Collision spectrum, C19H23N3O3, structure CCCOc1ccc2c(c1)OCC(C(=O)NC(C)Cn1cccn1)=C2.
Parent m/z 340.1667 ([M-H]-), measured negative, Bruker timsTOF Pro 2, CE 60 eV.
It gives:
strong (>30%): 67.030 [C3H3N2-] 117.035 [C8H5O-] 146.038
medium (5-30%): 119.052 [C8H7O-] 145.032
weak (<5%): 92.026
